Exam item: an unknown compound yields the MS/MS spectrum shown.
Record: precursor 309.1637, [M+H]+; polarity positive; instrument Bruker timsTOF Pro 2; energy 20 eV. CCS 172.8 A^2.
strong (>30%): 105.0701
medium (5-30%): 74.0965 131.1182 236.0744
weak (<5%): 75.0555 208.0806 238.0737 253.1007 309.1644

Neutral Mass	308.1558
Precursor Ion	C16H25N2O2S+
Fragments	253.1007 C12H17N2O2S+; 236.0744 C12H14NO2S+; 131.1182 C6H15N2O+; 105.0701 C8H9+; 74.0965 C4H12N+
Neutral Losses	C4H8 (butene) to 253.1007
Formula	C16H24N2O2S
Rdbe	6
Groups	amide, thioether, benzene ring
Smiles	Cc1ccc(CSCC(=O)NCC(=O)NC(C)(C)C)cc1
Name	N-tert-butyl-2-(2-{[(4-methylphenyl)methyl]sulfanyl}acetamido)acetamide
